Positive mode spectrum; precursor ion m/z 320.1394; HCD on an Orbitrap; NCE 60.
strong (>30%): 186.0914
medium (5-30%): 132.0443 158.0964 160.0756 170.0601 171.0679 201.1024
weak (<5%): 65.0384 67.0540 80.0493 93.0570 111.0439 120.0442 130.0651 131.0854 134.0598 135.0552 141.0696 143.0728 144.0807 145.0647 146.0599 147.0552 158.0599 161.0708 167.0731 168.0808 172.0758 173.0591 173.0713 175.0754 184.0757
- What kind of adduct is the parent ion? [M+H]+
- Which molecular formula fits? C19H17N3O2
- Library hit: 2-[1-(1,3-Benzoxazol-2-yl)piperidin-3-yl]-1,3-benzoxazole
- Structure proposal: c1ccc2oc(C3CCCN(c4nc5ccccc5o4)C3)nc2c1
